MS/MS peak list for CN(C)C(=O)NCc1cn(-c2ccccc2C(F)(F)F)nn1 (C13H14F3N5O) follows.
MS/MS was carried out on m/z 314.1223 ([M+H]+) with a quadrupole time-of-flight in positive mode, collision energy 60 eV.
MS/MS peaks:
# LARGE
128.050,151.036,178.047
# MEDIUM
72.045,77.039,101.039,125.020,127.037,131.030,145.026,148.056,152.034,158.040
# SMALL
75.024,95.030,101.020,102.034,177.038,198.053
CCS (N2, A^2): 166.2
